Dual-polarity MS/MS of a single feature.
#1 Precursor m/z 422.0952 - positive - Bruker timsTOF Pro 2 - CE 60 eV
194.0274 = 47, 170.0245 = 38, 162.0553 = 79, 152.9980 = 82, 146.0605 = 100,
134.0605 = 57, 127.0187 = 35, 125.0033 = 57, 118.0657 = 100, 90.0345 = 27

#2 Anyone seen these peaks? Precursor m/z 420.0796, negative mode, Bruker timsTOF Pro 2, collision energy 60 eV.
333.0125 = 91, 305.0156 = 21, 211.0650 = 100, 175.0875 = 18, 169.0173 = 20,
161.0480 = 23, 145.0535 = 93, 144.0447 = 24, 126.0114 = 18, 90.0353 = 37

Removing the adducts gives 421.0879 from 422.0952 as [M+H]+, 421.0869 from 420.0796 as [M-H]-.
Question: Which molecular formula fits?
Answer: C19H20ClN3O4S
Question: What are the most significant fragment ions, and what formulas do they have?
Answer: from the [M-H]- precursor, 333.0125 C15H10ClN2O3S-; 305.0156 C14H10ClN2O2S-; 211.0650 C10H12ClN2O-; 169.0173 C7H6ClN2O-; 90.0353 C6H4N-
Question: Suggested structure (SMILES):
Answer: CC(C)NC(=O)c1ccc(Cl)c(NS(=O)(=O)c2ccc3c(c2)CCC(=O)N3)c1
